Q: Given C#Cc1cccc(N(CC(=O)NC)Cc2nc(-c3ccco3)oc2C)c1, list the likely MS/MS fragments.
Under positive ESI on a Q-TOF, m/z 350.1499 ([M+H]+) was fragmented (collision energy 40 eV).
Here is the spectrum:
peak 94.0293 / 37 [C5H4NO+]
peak 95.0134 / 4
peak 129.0703 / 3 [C10H9+]
peak 130.0659 / 2 [C9H8N+]
peak 156.0814 / 37 [C11H10N+]
peak 162.0556 / 100 [C9H8NO2+]
peak 180.0816 / 18
peak 198.0922 / 3
Collision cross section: 181.0
